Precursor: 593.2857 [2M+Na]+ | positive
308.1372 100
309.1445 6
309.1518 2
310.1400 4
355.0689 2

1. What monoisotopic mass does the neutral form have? 285.1477
2. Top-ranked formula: C16H19N3O2
3. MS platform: Bruker timsTOF Pro 2
4. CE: 20 eV
5. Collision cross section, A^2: 224.0
